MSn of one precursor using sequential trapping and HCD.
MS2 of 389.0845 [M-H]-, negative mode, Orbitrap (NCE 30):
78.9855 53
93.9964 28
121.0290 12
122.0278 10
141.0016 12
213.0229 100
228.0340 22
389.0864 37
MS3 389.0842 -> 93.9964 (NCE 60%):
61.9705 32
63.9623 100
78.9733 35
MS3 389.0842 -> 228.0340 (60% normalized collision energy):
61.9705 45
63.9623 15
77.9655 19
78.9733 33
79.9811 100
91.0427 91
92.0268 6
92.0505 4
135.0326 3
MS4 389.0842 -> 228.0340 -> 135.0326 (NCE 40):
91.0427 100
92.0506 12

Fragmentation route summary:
C15H21N2O6S2- -(C14H17NO4S)-> CH4NO2S-
C15H21N2O6S2- -(C6H11NO2S)-> C9H10NO4S-
FORMULA	C15H22N2O6S2
SMILES	C(C)OC(=O)c1cccc(S(=O)(=O)N2CCCC(NS(C)(=O)=O)C2)c1
